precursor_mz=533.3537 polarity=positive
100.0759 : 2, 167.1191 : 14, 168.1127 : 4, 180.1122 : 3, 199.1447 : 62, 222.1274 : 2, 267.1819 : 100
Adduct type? [2M+H]+
Elemental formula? C13H22N4O2
Precursor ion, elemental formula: C26H45N8O4+
Annotated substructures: amide; methoxy; tertiary amine; pyrrolidine; imidazole
Structure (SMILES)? COC1CC(c2ncc[nH]2)N(CCC(=O)N(C)C)C1
Instrument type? Bruker timsTOF Pro 2
CE: 40 eV
Collision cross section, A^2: 276.1
